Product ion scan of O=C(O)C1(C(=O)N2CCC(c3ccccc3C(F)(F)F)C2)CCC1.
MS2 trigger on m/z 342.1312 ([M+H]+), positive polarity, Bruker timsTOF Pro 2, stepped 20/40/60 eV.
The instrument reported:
81.0339,0.07 [C5H5O+]
83.0495,0.08 [C5H7O+]
99.0447,0.11 [C5H7O2+]
129.0701,0.07 [C10H9+]
130.0787,0.14
159.0424,0.44 [C8H6F3+]
159.0608,0.15 [C11H8F+]
164.0439,0.16
179.0676,0.26
199.0734,1.00 [C11H10F3+]
214.0844,0.12 [C11H11F3N+]
216.0992,0.08 [C11H13F3N+]
242.0788,0.41 [C12H11F3NO+]
296.1255,0.90 [C16H17F3NO+]
324.1208,0.86 [C17H17F3NO2+]
342.1319,0.53 [C17H19F3NO3+]
CCS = 173.7
